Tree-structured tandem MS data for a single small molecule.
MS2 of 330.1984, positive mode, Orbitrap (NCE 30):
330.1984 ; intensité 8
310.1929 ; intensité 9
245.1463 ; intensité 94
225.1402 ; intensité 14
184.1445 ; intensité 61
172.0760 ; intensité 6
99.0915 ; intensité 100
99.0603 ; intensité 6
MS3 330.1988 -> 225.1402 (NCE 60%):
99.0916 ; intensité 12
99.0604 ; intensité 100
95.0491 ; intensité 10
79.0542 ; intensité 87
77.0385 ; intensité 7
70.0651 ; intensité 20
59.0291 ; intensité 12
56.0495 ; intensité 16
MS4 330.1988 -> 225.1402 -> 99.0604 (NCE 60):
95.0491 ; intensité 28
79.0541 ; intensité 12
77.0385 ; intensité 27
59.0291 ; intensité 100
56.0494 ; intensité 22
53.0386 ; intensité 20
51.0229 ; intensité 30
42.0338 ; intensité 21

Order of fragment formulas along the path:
C16H26F2N3O2+ -(C4H8FNO)-> C12H18FN2O+ -(C6H10N2O)-> C6H8F+
Ionization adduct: [M+H]+
Molecular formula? C16H25F2N3O2
Structure, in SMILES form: O=C(CN1CCN(C(=O)C2CCCC(F)(F)C2)CC1)NC1CC1
